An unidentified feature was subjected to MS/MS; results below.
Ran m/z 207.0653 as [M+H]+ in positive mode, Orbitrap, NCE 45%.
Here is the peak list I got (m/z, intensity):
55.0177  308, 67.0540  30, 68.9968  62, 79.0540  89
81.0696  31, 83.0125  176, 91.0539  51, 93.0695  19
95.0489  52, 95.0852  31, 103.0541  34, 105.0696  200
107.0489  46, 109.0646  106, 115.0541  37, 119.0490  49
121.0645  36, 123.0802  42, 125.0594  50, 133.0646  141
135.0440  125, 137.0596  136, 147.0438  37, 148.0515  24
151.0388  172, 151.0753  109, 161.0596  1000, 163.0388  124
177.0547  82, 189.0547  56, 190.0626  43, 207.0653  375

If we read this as [M+H]+, the neutral should be 207.0653 - 1.0073 = 206.0580 Da.
With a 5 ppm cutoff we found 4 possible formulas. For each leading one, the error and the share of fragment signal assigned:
C11H10O4 +0.6 ppm, 100%
C9H12F2OS +1.6 ppm, 43%
C6H11ClN4O2 +4.7 ppm, 37%
m/z 161.0596 -> C10H9O2+ (from C11H10O4); no match within C9H12F2OS.
The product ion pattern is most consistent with C11H10O4 (mass error +0.6 ppm, RDBE 7).
Main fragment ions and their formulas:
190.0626 C11H10O3+, loss of HO
189.0547 C11H9O3+, loss of water (H2O)
177.0547 C10H9O3+, loss of formaldehyde (CH2O)
163.0388 C9H7O3+, loss of C2H4O
161.0596 C10H9O2+, loss of CH2O2
135.0440 C8H7O2+, loss of C3H4O2
133.0646 C9H9O+, loss of C2H2O3
119.0490 C8H7O+, loss of C3H4O3
115.0541 C9H7+, loss of C2H4O4
Substructure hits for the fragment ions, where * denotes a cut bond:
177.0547 *c1cc2c(C)cc(O)cc2c(=O)o1
163.0388 *c1cc2c(*)cc(O)cc2c(=O)o1
161.0596 *c1cc(C)c2cc(*)oc(=O)c2c1
Assign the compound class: Phenylpropanoids and polyketides > Isocoumarins and derivatives
So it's Cc1cc(O)cc2c(=O)oc(CO)cc12, which fits C11H10O4.
